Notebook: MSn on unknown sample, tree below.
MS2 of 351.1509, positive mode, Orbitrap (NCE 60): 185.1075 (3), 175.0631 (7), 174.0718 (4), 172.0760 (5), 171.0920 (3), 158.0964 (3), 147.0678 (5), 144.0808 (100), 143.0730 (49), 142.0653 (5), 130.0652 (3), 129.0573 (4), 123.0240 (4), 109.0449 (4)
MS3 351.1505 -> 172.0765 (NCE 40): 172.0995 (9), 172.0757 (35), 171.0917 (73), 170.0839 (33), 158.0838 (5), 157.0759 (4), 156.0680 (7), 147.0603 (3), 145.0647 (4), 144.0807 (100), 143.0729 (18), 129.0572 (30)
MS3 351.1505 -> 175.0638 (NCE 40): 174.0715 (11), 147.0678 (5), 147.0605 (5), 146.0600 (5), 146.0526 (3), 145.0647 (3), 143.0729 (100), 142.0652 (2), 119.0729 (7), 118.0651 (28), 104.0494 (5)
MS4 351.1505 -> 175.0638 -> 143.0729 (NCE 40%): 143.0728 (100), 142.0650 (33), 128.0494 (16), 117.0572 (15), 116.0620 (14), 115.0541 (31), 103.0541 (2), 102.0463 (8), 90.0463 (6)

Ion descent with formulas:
C21H20FN2O2+ -(C11H11FN)-> C10H9NO2+ -(O2)-> C10H9N+
Question: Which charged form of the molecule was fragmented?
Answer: [M+H]+
Question: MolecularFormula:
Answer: C21H19FN2O2
Question: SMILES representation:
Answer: Cc1cc(C(=O)N2CCC(O)(c3ccc(F)cc3)C2)c2ccccc2n1
